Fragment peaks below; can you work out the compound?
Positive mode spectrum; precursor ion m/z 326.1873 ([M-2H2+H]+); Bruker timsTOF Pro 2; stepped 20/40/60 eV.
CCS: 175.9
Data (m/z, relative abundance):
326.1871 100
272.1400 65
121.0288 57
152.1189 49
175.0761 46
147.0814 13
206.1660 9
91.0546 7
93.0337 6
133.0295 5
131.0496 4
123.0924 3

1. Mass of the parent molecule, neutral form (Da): 329.2103
2. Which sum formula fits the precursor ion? C19H24N3O2+
3. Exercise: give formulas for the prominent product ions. 272.1400 C15H18N3O2+; 206.1660 C12H20N3+; 152.1189 C8H14N3+; 131.0496 C9H7O+; 93.0337 C6H5O+; 91.0546 C7H7+
4. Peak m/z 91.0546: C7H7+
5. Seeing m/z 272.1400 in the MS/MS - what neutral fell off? C4H6
6. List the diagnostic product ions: 91.0546 = benzyl/tropylium
7. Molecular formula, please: C19H27N3O2
8. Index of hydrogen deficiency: 8
9. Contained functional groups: lactam; urea; benzene ring; piperidine
10. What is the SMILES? CC1CCCN(C(=O)NC(CN2CCCC2=O)c2ccccc2)C1
11. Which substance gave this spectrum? 3-methyl-N-[2-(2-oxopyrrolidin-1-yl)-1-phenylethyl]piperidine-1-carboxamide
